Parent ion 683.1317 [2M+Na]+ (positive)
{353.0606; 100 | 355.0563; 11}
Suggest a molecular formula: C13H18N2O4S2. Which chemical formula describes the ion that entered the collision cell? C26H36N4NaO8S4+. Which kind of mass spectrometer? Bruker timsTOF Pro 2. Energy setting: 20 eV. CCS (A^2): 246.0.
